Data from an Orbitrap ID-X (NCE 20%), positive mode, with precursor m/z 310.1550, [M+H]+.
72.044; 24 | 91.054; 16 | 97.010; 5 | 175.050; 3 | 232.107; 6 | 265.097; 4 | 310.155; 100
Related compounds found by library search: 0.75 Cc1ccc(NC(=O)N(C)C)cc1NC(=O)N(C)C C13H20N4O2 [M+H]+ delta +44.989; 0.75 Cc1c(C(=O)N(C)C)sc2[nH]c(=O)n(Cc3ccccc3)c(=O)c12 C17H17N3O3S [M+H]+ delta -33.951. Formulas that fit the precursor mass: C18H19N3O2 (0.0 ppm), C8H17F2N9O2 (+1.3 ppm), C11H19N9S (-2.2 ppm), C13H20ClN7 (+2.8 ppm), C13H19F4N3O (+4.2 ppm); 14 CHNOPSFCl formulas within 5 ppm. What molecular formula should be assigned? C18H19N3O2. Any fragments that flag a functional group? 91.054 = benzyl/tropylium. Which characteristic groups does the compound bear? amide, phenol, benzene ring, imidazole. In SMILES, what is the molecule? Cc1nc2c(O)cc(C(=O)N(C)C)cc2n1Cc1ccccc1.
